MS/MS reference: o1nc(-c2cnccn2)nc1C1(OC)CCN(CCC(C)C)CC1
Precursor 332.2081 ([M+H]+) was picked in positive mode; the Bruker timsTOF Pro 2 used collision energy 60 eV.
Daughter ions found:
MEDIUM, 5-30%: [147.070 / 201.078 [C10H9N4O+]]
TALL, 30-100%: [79.029 [C4H3N2+] / 85.065 [C5H9O+] / 96.081 [C6H10N+] / 119.061 [C7H7N2+] / 146.072 [C8H8N3+] / 173.083 [C9H9N4+]]
CCS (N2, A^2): 180.6
